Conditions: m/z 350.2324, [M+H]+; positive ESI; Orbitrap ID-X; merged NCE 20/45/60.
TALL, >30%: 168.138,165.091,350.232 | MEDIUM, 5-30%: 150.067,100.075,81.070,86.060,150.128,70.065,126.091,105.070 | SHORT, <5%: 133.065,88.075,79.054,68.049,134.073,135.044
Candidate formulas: C20H31NO4 (-0.5 ppm), C13H31N7O2S (-2.5 ppm), C17H32FNO5 (-3.8 ppm), C21H27N5 (-4.4 ppm); 10 CHNOPSFCl formulas within 5 ppm
Identify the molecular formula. C20H31NO4
What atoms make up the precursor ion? C20H32NO4+
Major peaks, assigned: 168.138 C10H18NO+; 165.091 C10H13O2+; 150.067 C9H10O2+; 100.075 C5H10NO+; 81.070 C6H9+
Proposed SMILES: C1CC(O)CN1C1CCCCC1OCCc1ccc(OC)c(OC)c1
Proposed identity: Vernakalant
